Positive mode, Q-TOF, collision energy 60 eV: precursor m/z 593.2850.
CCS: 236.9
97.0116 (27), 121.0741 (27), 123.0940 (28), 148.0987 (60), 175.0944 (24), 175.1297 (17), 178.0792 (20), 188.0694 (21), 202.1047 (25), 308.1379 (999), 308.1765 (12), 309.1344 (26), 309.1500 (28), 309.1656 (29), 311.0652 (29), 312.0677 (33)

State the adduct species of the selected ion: [2M+Na]+. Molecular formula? C16H19N3O2. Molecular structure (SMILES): Cc1cc(C(=O)NCC2CCOC2c2ccccc2)[nH]n1.
